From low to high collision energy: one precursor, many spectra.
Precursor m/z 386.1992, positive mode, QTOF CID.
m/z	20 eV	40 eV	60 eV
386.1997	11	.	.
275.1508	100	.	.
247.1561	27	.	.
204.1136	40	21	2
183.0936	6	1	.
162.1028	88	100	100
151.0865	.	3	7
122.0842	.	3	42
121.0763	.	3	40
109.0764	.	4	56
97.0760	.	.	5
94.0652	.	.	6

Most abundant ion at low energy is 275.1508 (C14H19N4O2+); at high energy it is 162.1028 (C9H12N3+).
Determine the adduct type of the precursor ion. [M+H]+. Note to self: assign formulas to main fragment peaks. 275.1508 C14H19N4O2+; 204.1136 C11H14N3O+; 162.1028 C9H12N3+; 121.0763 C7H9N2+; 109.0764 C6H9N2+. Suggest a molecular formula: C20H24FN5O2. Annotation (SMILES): C(#N)CCn1nc(C)c(CCC(=O)N(C)CC(=O)Nc2cccc(F)c2)c1C.
